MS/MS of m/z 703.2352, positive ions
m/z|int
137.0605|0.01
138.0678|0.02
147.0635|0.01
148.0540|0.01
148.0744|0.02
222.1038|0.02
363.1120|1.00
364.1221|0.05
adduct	[2M+Na]+
formula	C19H17FN2O3
fragments	363.1120 C19H17FN2NaO3+
smiles	O=C(O)CCc1ccc(NC(=O)Cc2c[nH]c3ccc(F)cc23)cc1
instrument	Bruker timsTOF Pro 2
collision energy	60 eV
ccs	245.3
